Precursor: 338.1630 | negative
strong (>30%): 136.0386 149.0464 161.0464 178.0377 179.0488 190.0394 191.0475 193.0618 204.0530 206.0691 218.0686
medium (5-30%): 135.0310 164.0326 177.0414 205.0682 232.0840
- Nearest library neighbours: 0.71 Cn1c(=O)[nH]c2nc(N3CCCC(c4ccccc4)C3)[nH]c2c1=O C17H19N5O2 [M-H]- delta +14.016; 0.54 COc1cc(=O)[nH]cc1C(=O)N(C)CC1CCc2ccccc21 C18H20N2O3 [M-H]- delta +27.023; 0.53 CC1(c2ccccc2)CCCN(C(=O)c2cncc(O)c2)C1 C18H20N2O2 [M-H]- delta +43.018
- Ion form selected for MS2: [M-H]-
- Candidate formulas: C15H30FNO2S2 (+0.2 ppm), C13H24F3N5S (-0.5 ppm), C18H21N5O2 (+2.2 ppm); 33 CHNOPSFCl formulas within 10 ppm
- Formula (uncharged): C18H21N5O2
- Which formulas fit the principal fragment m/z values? 206.0691 C8H8N5O2-, 193.0618 C7H7N5O2-, 178.0377 C6H4N5O2-
- Deduced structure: Cn1c(=O)c2[nH]c(N3CCCC(c4ccccc4)C3)nc2n(C)c1=O
- Instrument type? Bruker timsTOF Pro 2
- Collision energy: 60 eV
- CCS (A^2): 188.3
